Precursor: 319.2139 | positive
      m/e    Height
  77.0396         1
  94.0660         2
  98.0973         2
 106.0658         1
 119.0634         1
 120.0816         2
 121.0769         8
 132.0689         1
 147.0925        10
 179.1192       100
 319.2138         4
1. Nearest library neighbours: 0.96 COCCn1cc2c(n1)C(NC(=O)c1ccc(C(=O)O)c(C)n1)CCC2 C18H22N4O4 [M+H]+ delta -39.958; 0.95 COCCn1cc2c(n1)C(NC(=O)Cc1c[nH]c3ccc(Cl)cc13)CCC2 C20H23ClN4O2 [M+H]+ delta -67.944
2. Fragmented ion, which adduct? [M+H]+
3. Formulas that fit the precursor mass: C15H31N2O3P (-1.9 ppm), C17H26N4O2 (+3.3 ppm), C17H34OS2 (+4.8 ppm), C12H26F4N4O (+7.4 ppm), C10H23FN10O (+8.1 ppm); 14 CHNOPSFCl formulas within 10 ppm
4. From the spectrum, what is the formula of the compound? C17H26N4O2
5. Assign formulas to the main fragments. 179.1192 C10H15N2O+; 147.0925 C9H11N2+; 121.0769 C7H9N2+
6. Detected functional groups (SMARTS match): methoxy; urea; pyrazole
7. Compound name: N-[2-(2-methoxyethyl)-4,5,6,7-tetrahydro-2H-indazol-7-yl]-5-methyl-1,2,3,6-tetrahydropyridine-1-carboxamide
8. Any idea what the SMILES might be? c12nn(CCOC)cc1CCCC2NC(=O)N1CCC=C(C)C1
9. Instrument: Bruker timsTOF Pro 2
10. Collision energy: 20/40/60 eV combined
